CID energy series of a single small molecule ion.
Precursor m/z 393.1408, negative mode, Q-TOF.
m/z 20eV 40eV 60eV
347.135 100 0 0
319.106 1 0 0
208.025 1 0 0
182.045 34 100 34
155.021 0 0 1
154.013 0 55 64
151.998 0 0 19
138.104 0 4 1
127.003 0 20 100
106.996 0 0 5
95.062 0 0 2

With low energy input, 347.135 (C17H20FN4OS-) is the prominent product ion; with high energy input, 127.003 (C6H4FS-) is.
Question: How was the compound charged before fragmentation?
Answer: [M+HCOO]-
Question: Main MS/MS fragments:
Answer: 347.135 C17H20FN4OS-; 182.045 C9H9FNS-; 154.013 C7H5FNS-; 151.998 C7H3FNS-; 127.003 C6H4FS-
Question: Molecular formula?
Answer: C17H21FN4OS
Question: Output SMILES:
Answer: c1ccc2c(c1F)SCCC2NC(=O)NCCCc1cn[nH]c1C
